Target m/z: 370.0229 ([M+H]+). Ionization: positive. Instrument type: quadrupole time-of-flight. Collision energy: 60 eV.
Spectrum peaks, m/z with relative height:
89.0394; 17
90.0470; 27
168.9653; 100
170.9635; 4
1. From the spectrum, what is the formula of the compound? C14H16BrN3O2S
2. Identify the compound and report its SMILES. O=c1[nH]nc(SCc2ccc(Br)cc2)n1CC1CCCO1
